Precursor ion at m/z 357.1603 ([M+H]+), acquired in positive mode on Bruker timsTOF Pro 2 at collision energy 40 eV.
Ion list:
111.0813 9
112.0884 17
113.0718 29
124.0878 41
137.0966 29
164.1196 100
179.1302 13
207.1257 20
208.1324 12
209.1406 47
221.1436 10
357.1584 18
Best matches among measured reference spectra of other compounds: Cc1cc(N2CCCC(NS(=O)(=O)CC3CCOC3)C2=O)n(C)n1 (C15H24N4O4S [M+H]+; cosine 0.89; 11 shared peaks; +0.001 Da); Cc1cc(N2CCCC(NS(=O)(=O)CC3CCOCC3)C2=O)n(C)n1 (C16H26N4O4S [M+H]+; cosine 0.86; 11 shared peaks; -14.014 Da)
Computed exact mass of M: 356.1518
Which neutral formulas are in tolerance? C16H20N8S (-0.4 ppm), C13H18F2N8O2 (+2.7 ppm), C15H24N4O4S (+3.4 ppm); 68 CHNOPSFCl formulas within 10 ppm
Molecular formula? C15H24N4O4S
Peak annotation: 209.1406 C10H17N4O+, 207.1257 C10H15N4O+, 164.1196 C9H14N3+, 124.0878 C6H10N3+, 113.0718 C5H9N2O+
Proposed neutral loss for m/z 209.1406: C5H8O3S
Sum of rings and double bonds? 6
Top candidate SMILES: C1CCC(NS(=O)(=O)C2CCOCC2)C(=O)N1c1cc(C)nn1C
